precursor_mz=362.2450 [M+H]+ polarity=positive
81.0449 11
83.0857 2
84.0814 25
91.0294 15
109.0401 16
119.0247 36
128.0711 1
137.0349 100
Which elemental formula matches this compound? C20H31N3O3
State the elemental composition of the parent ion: C20H32N3O3+
Label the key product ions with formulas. 137.0349 C6H5N2O2+, 119.0247 C6H3N2O+, 109.0401 C5H5N2O+, 91.0294 C5H3N2+, 84.0814 C5H10N+
Molecular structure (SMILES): c1ccc(NC(=O)N2CCC(OCC3CCCC3)CC2)c(OC(C)C)n1
MS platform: Bruker timsTOF Pro 2
Collision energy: 60 eV
Collision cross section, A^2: 201.7
